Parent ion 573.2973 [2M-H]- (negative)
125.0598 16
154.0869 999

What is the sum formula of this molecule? C17H21NO3. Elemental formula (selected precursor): C34H41N2O6-. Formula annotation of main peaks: 154.0869 C8H12NO2-. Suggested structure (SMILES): Cc1ccccc1CC(=O)N1CC2(CCCC2)C1C(=O)O. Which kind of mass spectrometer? Bruker timsTOF Pro 2. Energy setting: 60 eV. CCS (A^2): 238.9.
